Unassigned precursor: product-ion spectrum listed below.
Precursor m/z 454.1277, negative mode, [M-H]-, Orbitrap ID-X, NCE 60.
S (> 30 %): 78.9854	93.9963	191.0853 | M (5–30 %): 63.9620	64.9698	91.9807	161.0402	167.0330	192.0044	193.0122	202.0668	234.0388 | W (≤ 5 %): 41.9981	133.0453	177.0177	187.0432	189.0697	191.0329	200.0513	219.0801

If [M-H]- is correct, the neutral compound is 454.1277 + 1.0073 = 455.1350 Da.
131 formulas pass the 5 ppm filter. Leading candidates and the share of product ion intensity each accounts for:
C11H28F2N7O4PS2 0.0 ppm, 95%
C20H26FN3O4S2 +0.2 ppm, 100%
C18H20F3N7O2S -0.3 ppm, 100%
C12H28ClF2N7O3S2 -0.4 ppm, 95%
C19H24F2N5O2PS -1.5 ppm, 100%
Tied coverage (C20H26FN3O4S2 / C18H20F3N7O2S). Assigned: C20H26FN3O4S2 | +0.2 ppm | RDBE 9
Identify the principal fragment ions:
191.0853 C7H15N2O2S-, loss of C13H10FNO2S
93.9963 CH4NO2S-, loss of C19H21FN2O2S
91.9807 CH2NO2S-, loss of C19H23FN2O2S
78.9854 CH3O2S-, loss of C19H22FN3O2S
63.9620 O2S-, loss of C20H25FN3O2S
These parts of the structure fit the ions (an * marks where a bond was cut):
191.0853 *N1CCCCC1CNS(C)(=O)=O
93.9963 *NS(C)(=O)=O
91.9807 *NS(C)(=O)=O
78.9854 *S(C)(=O)=O
Assigned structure CS(=O)(=O)NCC1CCCCN1C(=O)C1CSC2(c3ccc(F)cc3)CCC(=O)N12; molecular formula C20H26FN3O4S2.
